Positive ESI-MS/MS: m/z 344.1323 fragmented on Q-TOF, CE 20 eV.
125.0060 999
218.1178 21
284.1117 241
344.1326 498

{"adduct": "[M+H]+", "candidate_formulas": "C13H27Cl2N3OS (-0.5 ppm), C19H21NO3S (+2.4 ppm), C14H28Cl2NO2P (+4.5 ppm), C20H14FN5 (+5.0 ppm); 61 CHNOPSFCl formulas within 10 ppm", "formula": "C19H21NO3S", "fragments": "284.1117 C17H18NOS+, 125.0060 C6H5OS+", "smiles": "COC(=O)C1(c2ccccc2)CCN(C(=O)c2sccc2C)CC1"}
